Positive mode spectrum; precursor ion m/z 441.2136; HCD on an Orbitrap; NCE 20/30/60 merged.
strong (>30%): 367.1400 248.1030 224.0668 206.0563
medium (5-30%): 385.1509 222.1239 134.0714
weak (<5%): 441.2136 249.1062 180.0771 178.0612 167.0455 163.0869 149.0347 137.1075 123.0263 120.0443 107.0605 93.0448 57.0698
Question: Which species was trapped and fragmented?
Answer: [M+H]+
Question: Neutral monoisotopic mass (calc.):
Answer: 440.2060
Question: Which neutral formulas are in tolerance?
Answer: C22H34FN2O2PS (+0.1 ppm), C23H28N4O5 (+0.8 ppm), C20H35ClF2N2O2S (-2.9 ppm), C13H29FN10O4S (-3.4 ppm), C24H35ClFO2P (+3.6 ppm); 75 CHNOPSFCl formulas within 5 ppm
Question: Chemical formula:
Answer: C23H28N4O5
Question: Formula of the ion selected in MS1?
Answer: C23H29N4O5+
Question: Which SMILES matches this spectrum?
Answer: CCCCOC(=O)c1ccc(NC(=O)c2cc3c(=O)n(C)c(=O)n(C)c3n2CCC)cc1
